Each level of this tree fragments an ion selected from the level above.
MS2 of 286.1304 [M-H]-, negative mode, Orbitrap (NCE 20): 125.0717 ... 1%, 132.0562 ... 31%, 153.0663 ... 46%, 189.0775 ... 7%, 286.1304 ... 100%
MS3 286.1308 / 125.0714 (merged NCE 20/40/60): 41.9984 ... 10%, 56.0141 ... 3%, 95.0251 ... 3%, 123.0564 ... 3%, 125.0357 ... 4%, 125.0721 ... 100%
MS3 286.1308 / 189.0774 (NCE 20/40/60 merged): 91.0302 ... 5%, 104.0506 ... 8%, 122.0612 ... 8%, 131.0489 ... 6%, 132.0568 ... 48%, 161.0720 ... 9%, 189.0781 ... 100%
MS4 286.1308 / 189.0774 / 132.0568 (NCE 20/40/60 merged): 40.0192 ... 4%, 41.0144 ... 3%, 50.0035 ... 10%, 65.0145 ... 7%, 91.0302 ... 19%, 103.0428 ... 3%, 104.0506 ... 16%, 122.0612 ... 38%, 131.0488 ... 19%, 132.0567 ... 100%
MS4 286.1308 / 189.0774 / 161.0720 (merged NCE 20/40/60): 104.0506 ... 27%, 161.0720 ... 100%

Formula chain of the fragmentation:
C14H16N5O2-, minus C8H7N3O gives C6H9N2O-
C14H16N5O2-, minus C5H7NO gives C9H9N4O-, minus C2H3NO gives C7H6N3-
C14H16N5O2-, minus C5H7NO gives C9H9N4O-, minus N2 gives C9H9N2O-
Which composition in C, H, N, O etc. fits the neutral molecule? C14H17N5O2. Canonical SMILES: O=C(CNC(=O)C1CCCN1)Nc1ccc2cn[nH]c2c1.
